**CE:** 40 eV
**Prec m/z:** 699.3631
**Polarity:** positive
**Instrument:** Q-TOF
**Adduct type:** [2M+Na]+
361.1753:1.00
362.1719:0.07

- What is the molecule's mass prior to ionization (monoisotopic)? 338.1855
- What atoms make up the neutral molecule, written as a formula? C18H22N6O
